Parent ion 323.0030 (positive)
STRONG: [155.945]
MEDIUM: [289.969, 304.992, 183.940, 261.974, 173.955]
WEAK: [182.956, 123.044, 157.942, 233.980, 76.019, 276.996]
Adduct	[M+H]+
Formula	C13H11BrN2O3
Neutral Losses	H2O (water) to 304.992
Smiles	c1ccnc(C(=O)Nc2cc(OC)ccc2O)c1Br
Instrument	Bruker timsTOF Pro 2
Collision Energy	40 eV
Ccs	160.0
